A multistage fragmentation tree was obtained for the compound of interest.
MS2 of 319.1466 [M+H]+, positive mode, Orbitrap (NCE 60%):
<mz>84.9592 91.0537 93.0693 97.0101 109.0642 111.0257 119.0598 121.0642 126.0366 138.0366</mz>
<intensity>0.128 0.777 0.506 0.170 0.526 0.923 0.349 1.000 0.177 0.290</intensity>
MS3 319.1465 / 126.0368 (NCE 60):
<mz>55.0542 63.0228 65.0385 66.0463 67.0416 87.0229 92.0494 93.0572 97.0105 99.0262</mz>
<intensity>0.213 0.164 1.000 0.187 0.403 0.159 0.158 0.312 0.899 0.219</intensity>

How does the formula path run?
C17H23N2O2S+, minus C11H15NO2 gives C6H8NS+
Formula: C17H22N2O2S
Smiles: Cc1ccccc1OCC(=O)NCC(c1cccs1)N(C)C
